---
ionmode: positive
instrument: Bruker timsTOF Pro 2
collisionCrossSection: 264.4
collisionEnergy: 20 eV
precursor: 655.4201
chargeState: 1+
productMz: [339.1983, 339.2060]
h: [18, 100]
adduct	[2M+Na]+
neutral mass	316.2151
formula	C19H28N2O2
